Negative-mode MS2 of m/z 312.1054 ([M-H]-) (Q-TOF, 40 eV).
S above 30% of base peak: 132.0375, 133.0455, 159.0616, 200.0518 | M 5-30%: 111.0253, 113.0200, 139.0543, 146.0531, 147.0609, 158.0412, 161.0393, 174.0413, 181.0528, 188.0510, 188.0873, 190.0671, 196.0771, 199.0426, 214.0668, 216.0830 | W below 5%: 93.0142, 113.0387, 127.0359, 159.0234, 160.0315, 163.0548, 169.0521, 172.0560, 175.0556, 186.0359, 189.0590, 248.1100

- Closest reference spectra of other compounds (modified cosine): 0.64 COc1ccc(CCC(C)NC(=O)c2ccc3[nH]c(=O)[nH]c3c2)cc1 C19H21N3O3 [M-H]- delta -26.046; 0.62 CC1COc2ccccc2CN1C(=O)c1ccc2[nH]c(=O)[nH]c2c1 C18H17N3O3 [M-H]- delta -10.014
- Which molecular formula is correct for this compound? C15H17F2NO4
- Assigned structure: C(CN(CC(=O)O)C(=O)C1CC1c1c(F)cccc1F)OC
